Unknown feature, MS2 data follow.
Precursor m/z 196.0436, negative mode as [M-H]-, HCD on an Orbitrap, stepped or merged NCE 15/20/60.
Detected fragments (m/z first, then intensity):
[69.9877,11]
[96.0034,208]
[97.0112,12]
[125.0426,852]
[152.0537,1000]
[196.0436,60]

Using [M-H]-, the arithmetic 196.0436 + 1.0073 gives 197.0509 Da for M.
Mass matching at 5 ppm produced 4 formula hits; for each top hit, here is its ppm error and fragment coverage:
C9H11NO2S -0.9 ppm, 100%
C4H12ClN5S +3.5 ppm, 1%
C6H9F2NO4 +4.6 ppm, 11%
Consensus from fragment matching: C9H11NO2S (-0.9 ppm error, RDBE 5).
Main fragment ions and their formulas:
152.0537 C8H10NS-, loss of carbon dioxide (CO2)
96.0034 C5H4S-, loss of C4H6NO2
Candidate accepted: O=C(O)c1scnc1C1CCCC1, C9H11NO2S.
